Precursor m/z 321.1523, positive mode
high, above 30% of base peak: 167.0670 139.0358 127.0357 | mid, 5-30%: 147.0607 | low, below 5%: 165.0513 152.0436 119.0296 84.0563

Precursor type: [M+H]+. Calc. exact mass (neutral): 320.1449. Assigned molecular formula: C16H18F2N4O. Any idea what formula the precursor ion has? C16H19F2N4O+. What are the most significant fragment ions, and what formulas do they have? 167.0670 C10H9F2+; 165.0513 C10H7F2+; 152.0436 C9H6F2+; 147.0607 C10H8F+; 139.0358 C8H5F2+; 127.0357 C7H5F2+; 84.0563 C3H6N3+. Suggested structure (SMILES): CN(Cc1ncnn1C)C(=O)C1(c2ccc(F)cc2F)CCC1. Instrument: Bruker timsTOF Pro 2. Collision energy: 40 eV. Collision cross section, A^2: 170.1.
